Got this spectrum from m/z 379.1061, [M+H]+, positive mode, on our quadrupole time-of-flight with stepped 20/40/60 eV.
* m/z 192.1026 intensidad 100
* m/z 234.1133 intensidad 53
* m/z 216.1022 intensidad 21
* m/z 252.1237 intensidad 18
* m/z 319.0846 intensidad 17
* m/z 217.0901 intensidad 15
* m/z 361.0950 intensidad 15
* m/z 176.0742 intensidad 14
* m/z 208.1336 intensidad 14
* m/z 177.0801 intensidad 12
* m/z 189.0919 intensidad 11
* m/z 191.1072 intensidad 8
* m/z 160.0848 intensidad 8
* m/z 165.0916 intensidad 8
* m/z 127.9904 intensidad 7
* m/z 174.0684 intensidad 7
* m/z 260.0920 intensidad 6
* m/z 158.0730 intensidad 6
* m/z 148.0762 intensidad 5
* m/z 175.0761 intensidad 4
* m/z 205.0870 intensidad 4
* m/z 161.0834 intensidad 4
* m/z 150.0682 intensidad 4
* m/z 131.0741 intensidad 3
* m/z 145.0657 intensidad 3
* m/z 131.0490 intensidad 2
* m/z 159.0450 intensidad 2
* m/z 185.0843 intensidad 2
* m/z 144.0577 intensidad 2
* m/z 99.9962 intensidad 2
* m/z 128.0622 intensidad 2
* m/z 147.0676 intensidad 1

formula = C18H19ClN2O5
precursor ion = C18H20ClN2O5+
smiles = COc1cc2c(cc1OC)C(CC(=O)O)N(C(=O)c1cc(Cl)c[nH]1)CC2
name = 2-[2-(4-chloro-1H-pyrrole-2-carbonyl)-6,7-dimethoxy-1,2,3,4-tetrahydroisoquinolin-1-yl]acetic acid
